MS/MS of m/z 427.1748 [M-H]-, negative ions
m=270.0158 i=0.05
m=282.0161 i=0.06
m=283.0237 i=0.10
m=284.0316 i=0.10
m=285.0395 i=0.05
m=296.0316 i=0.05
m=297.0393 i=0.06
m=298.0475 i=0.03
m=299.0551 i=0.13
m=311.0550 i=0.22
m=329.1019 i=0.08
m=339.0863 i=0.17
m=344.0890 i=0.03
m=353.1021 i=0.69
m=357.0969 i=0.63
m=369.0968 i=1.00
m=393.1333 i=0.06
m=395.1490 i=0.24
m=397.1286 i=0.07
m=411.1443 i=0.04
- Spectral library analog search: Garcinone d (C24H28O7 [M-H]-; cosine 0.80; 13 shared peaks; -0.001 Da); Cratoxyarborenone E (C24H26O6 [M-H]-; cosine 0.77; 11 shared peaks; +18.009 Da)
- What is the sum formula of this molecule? C24H28O7
- Compound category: Organoheterocyclic compounds > Benzopyrans
- Best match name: Cratoxylone
- What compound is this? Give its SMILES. COc1c(O)cc2oc3cc(O)c(CCC(C)(C)O)c(O)c3c(=O)c2c1CC=C(C)C
- From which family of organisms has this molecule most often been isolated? Clusiaceae
- MS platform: Orbitrap ID-X
- CE: NCE 60%
